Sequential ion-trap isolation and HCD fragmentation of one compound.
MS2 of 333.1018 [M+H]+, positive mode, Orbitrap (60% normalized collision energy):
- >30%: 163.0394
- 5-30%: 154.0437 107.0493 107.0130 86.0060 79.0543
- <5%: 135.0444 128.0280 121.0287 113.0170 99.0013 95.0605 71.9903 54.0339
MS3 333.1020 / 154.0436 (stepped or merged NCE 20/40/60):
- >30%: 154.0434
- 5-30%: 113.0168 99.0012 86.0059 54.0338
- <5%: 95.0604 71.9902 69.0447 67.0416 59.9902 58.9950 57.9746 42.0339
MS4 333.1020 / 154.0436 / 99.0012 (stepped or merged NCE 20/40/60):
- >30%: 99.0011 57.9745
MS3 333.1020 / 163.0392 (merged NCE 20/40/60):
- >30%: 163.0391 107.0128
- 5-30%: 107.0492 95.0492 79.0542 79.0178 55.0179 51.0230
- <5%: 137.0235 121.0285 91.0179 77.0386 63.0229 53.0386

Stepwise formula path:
C15H17N4O3S+, minus C9H9NO3 gives C6H8N3S+, minus C3H5N gives C3H3N2S+
C15H17N4O3S+, minus C6H10N4S gives C9H7O3+
Predicted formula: C15H16N4O3S
Report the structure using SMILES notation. Cc1nnc(N2CC(NC(=O)c3cccc4c3OCCO4)C2)s1
